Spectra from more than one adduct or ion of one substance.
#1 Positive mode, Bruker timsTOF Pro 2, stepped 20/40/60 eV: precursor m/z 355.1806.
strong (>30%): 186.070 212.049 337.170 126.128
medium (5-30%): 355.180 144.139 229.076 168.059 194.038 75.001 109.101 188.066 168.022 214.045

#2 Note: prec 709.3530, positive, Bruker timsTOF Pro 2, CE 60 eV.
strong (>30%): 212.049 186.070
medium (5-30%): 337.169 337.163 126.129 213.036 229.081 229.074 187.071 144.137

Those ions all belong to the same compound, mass 354.1733 from 355.1806 as [M+H]+, 354.1729 from 709.3530 as [2M+H]+.
Based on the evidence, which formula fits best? C16H26N4O3S. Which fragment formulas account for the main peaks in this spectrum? from the [M+H]+ precursor, 337.170 C16H25N4O2S+, 186.070 C7H12N3OS+, 168.059 C7H10N3S+, 144.139 C8H18NO+, 126.128 C8H16N+. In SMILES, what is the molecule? N(C(=O)NCC1(O)CCCCCC1)c1nnc(C2CCOCC2)s1.
